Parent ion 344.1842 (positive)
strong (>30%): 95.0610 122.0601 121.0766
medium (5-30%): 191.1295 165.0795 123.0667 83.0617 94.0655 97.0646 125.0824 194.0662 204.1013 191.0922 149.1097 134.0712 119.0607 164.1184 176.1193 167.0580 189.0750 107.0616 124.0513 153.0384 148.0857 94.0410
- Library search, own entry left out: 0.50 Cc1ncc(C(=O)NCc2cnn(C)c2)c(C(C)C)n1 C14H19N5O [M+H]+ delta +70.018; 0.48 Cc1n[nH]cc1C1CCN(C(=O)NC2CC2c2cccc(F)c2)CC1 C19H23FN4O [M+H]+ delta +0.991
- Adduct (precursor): [M+H]+
- Monoisotopic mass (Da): 343.1757
- Formula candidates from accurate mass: C16H21N7O2 (+3.6 ppm), C12H27ClFN5O3 (-5.0 ppm), C13H31ClN3O3P (-6.5 ppm), C13H27F2N3O3S (+8.2 ppm); 38 CHNOPSFCl formulas within 10 ppm
- Which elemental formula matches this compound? C16H21N7O2
- Main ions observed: 149.1097 C9H13N2+, 121.0766 C7H9N2+, 95.0610 C5H7N2+, 94.0655 C6H8N+, 83.0617 C4H7N2+
- Structure, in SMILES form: Cn1cc(C2CCCN(c3nc4c(c(=O)[nH]c(=O)n4C)n3C)C2)cn1
- Instrument: Bruker timsTOF Pro 2
- CE: 60 eV
- CCS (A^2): 180.0
